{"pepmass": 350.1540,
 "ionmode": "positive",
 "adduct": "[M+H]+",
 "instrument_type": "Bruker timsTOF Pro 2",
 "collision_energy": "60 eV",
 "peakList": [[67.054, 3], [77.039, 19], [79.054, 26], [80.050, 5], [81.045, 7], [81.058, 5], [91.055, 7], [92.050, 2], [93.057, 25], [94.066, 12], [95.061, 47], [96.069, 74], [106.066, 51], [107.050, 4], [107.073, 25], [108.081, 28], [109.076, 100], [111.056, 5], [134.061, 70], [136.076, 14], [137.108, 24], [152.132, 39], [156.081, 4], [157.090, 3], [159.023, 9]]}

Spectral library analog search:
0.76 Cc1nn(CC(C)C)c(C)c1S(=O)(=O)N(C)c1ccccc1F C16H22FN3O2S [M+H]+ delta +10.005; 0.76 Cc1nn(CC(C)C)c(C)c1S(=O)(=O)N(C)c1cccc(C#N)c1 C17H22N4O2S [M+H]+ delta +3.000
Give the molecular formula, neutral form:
C17H23N3O3S
Deduced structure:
Cc1nn(CC(C)C)c(C)c1S(=O)(=O)Nc1ccc2c(c1)COC2
